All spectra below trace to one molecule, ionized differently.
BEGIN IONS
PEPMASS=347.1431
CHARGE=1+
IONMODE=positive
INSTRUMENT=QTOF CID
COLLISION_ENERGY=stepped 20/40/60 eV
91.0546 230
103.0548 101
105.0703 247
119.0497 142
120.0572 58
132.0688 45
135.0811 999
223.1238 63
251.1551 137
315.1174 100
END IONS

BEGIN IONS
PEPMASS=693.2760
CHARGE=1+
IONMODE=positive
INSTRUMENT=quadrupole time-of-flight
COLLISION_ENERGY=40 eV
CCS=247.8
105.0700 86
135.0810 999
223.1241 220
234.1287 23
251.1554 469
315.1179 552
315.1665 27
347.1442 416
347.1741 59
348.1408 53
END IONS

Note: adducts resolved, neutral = 346.1358 from 347.1431 as [M+H]+; 346.1344 from 693.2760 as [2M+H]+.
Give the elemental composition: C18H22N2O3S
Which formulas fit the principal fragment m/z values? from the [2M+H]+ precursor, 251.1554 C17H19N2+; 223.1241 C15H15N2+; 135.0810 C9H11O+; 105.0700 C8H9+
Annotated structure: COCc1ccc(CNc2cccc(N3CCCS3(=O)=O)c2)cc1
Which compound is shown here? 2-[3-({[4-(methoxymethyl)phenyl]methyl}amino)phenyl]-1lambda6,2-thiazolidine-1,1-dione
